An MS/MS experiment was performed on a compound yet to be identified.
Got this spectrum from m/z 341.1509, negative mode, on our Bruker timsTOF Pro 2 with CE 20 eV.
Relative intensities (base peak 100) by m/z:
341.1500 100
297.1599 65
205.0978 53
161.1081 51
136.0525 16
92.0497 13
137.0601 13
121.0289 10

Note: [M-H]- assumed; M = 341.1509 + 1.0073 = 342.1582 Da.
There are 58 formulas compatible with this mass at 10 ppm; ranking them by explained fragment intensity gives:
C19H22N2O4 +0.6 ppm, 100%
C12H22N8O2S -1.4 ppm, 100%
C16H23FN2O5 -2.7 ppm, 100%
Result: C19H22N2O4 (+0.6 ppm, RDBE 10). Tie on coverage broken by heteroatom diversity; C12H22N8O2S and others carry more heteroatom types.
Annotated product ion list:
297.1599 C18H21N2O2-, loss of carbon dioxide (CO2)
205.0978 C11H13N2O2-, loss of C8H8O2
161.1081 C10H13N2-, loss of C9H8O4
137.0601 C8H9O2-, loss of C11H12N2O2
136.0525 C8H8O2-, loss of C11H13N2O2
121.0289 C7H5O2-, loss of C12H16N2O2
92.0497 C6H6N-, loss of C13H15NO4
Bond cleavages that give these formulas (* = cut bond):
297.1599 *c1cccnc1CN1Cc2ccc(OC)cc2OC(C)(C)C1
205.0978 *N(Cc1ncccc1C(=O)O)CC(*)(C)C
137.0601 *Cc1ccc(OC)cc1O*
136.0525 *Cc1ccc(OC)cc1O*
All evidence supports C19H22N2O4 with the connectivity COc1ccc2c(c1)OC(C)(C)CN(Cc1ncccc1C(=O)O)C2.
